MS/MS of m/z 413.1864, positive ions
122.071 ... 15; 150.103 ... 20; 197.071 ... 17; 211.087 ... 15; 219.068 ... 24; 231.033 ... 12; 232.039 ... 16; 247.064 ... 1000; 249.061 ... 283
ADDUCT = [M+H]+
FORMULA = C21H25ClN6O
FRAGMENTS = 247.064 C13H12ClN2O+
SMILES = CC(C)c1c(C(=O)NCc2nnc(C3CCC3)n2C)cnn1-c1ccc(Cl)cc1
INSTRUMENT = Bruker timsTOF Pro 2
COLLISION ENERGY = 40 eV
CCS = 213.7
